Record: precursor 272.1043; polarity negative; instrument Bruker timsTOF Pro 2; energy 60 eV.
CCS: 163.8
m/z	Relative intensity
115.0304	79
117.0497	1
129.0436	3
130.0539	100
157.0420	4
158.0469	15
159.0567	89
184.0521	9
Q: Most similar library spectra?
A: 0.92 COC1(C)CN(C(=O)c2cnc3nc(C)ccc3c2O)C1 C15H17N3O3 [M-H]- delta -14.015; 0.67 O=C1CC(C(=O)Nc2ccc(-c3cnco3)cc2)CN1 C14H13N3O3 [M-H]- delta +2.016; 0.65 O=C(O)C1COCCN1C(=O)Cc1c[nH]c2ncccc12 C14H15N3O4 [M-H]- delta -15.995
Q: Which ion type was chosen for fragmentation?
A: [M-H]-
Q: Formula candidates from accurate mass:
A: C14H15N3O3 (+0.9 ppm), C12H17F2N3S (+1.7 ppm), C12H12FN7 (-8.2 ppm); 25 CHNOPSFCl formulas within 10 ppm
Q: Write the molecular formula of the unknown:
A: C14H15N3O3
Q: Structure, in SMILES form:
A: Cc1ccc2c(O)c(C(=O)N3CCOCC3)cnc2n1
Q: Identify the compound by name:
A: 7-methyl-3-(morpholine-4-carbonyl)-1,8-naphthyridin-4-ol
